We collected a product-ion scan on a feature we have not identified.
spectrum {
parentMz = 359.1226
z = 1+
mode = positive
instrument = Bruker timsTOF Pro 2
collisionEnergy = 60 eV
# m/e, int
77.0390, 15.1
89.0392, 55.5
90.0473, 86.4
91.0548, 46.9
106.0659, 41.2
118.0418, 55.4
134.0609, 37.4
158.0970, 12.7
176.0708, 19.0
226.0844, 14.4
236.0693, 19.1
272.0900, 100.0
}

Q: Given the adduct [M+H]+, what is the neutral mass? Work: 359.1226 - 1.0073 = 358.1153 Da.
formula_candidates=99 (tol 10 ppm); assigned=C16H17F3N2O4; error=+3.6 ppm; rdbe=8
Going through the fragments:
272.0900 C13H13F3NO2+, loss of C3H5NO2
236.0693 C13H9F3N+, loss of C3H9NO4
226.0844 C12H11F3N+, loss of C4H7NO4
176.0708 C10H10NO2+, loss of C6H8F3NO2
118.0418 C8H6O+, loss of C8H12F3N2O3
91.0548 C7H7+, loss of C9H11F3N2O4; benzyl/tropylium
77.0390 C6H5+, loss of C10H13F3N2O4; phenyl
Parts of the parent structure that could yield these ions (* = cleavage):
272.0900 *C(=O)C1CN(C(=O)c2ccc(*)cc2)CC1C(F)(F)F
176.0708 *C(=O)c1ccc(CNC(C)=O)cc1
118.0418 *Cc1ccc(C(*)=O)cc1
91.0548 *Cc1ccc(*)cc1
Correct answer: CC(=O)NCc1ccc(C(=O)N2CC(C(=O)O)C(C(F)(F)F)C2)cc1 with formula C16H17F3N2O4
